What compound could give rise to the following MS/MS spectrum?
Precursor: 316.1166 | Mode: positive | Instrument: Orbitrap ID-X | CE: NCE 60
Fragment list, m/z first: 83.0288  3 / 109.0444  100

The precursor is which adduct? [M+H]+
Monoisotopic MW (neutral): 315.1093
Parent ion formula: C18H19FNOS+
Give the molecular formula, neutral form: C18H18FNOS
Equivalents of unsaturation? 10
Structure, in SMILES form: Fc1ccc(COc2ccccc2C(=S)N2CCCC2)cc1
